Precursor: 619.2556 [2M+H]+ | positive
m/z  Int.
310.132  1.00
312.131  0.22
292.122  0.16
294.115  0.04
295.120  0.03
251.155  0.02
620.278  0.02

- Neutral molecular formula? C15H20ClN3O2
- Parent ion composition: C30H41Cl2N6O4+
- What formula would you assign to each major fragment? 310.132 C15H21ClN3O2+; 295.120 C15H20ClN2O2+; 292.122 C15H19ClN3O+
- Unsaturation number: 7
- Which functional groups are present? amide, lactam, aniline nitrogen, benzene ring, aryl chloride
- Please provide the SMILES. CCNc1ccc(Cl)cc1NC(=O)C1CCCCC(=O)N1
- Which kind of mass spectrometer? Bruker timsTOF Pro 2
- Which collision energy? 20 eV
- CCS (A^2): 237.1
